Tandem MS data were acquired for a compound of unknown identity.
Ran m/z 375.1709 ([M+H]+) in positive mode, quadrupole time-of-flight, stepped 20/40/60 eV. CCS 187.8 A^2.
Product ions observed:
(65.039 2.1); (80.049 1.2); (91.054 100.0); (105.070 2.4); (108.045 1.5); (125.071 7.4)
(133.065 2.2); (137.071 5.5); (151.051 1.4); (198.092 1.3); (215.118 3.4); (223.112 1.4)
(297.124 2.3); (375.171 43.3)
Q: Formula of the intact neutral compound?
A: C23H22N2O3
Q: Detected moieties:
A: amide, benzene ring, pyridine
Q: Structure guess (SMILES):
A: O=C(NCc1ccnc(OCc2ccccc2)c1)C1COc2ccccc2C1
